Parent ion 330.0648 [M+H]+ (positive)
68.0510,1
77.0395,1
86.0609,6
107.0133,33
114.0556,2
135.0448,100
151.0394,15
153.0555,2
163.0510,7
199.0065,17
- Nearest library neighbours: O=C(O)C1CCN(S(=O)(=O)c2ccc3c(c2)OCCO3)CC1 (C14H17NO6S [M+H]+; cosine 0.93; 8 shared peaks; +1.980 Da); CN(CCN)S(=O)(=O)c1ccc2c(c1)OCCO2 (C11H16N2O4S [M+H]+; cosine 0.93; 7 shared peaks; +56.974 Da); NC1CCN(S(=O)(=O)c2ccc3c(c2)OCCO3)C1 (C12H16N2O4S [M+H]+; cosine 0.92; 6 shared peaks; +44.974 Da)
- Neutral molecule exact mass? 329.0569
- From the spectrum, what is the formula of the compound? C13H15NO7S
- Assign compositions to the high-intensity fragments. 199.0065 C8H7O4S+; 135.0448 C8H7O2+; 107.0133 C6H3O2+
- Rings/DBs: 7
- Write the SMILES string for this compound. O=C(O)C1CC(O)CN1S(=O)(=O)c1ccc2c(c1)OCCO2
- Instrument: Bruker timsTOF Pro 2
- Which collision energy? 40 eV
- Collision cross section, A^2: 167.1
